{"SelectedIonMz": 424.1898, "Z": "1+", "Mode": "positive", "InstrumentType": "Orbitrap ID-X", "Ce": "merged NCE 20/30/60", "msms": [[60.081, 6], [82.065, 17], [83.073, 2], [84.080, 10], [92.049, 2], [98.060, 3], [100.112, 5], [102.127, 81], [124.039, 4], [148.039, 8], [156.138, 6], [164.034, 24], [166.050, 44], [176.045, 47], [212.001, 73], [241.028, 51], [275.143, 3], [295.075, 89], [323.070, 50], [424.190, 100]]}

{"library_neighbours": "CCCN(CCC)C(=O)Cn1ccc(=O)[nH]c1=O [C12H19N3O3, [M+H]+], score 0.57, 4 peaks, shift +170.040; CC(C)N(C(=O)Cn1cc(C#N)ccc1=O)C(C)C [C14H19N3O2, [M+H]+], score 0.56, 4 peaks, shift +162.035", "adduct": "[M+H]+", "neutral_mass": "423.1828", "candidate_formulas": "C20H29N3O5S (-0.6 ppm), C15H32F2NO8P (-2.0 ppm), C13H32ClFN5O5P (+2.7 ppm), C21H25N7OS (-3.8 ppm); 67 CHNOPSFCl formulas within 5 ppm", "formula": "C20H29N3O5S", "precursor_ion": "C20H30N3O5S+", "fragments": "295.075 C13H15N2O4S+; 212.001 C8H6NO4S+; 102.127 C6H16N+", "diagnostic_ions": "84.080 = tetrahydropyridinium (piperidine type)", "smiles": "C(C)CN(CCC)C(=O)C1CCN(S(=O)(=O)c2ccc3c(c2)NC(=O)CO3)CC1", "name": "1-[(3-oxo-3,4-dihydro-2H-1,4-benzoxazin-6-yl)sulfonyl]-N,N-dipropylpiperidine-4-carboxamide"}
